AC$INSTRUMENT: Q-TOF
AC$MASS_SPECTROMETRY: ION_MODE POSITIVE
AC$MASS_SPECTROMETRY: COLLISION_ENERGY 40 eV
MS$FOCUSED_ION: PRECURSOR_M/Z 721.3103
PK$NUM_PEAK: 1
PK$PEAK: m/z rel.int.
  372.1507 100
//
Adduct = [2M+Na]+
Formula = C18H21F2N3O2
Rdbe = 9
